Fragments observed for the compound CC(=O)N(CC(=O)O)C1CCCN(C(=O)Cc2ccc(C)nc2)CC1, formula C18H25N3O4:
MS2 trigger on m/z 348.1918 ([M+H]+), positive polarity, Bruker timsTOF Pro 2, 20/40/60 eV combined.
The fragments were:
{"mzs": [77.039,79.054,96.081,98.097,106.065,134.061,173.129,231.150,260.176,306.181,348.192],
 "intensities": [4,4,3,35,25,74,6,12,14,12,100]}
Ion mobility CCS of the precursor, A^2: 177.6
